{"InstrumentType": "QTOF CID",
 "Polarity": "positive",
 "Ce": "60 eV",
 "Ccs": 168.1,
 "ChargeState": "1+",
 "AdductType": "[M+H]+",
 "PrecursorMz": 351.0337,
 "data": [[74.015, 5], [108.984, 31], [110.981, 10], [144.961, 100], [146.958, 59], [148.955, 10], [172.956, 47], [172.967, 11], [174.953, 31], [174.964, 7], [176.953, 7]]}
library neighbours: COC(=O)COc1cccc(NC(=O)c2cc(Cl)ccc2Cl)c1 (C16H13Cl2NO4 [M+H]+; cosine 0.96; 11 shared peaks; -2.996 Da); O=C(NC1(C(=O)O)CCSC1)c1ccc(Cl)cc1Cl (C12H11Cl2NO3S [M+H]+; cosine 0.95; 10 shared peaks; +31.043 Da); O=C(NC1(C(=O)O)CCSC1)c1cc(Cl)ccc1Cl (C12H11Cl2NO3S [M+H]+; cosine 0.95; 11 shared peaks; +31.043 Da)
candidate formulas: C13H16Cl2N2O3S (+1.6 ppm), C14H13F3O3S2 (+1.7 ppm), C9H15Cl2F2N4O2P (-3.9 ppm); 149 CHNOPSFCl formulas within 10 ppm
formula: C13H16Cl2N2O3S
fragments: 172.956 C7H3Cl2O+, 144.961 C6H3Cl2+, 108.984 C6H2Cl+, 74.015 C6H2+
smiles: CS(=O)(=O)N1CCCN(C(=O)c2cccc(Cl)c2Cl)CC1
name: 1-(2,3-dichlorobenzoyl)-4-methanesulfonyl-1,4-diazepane
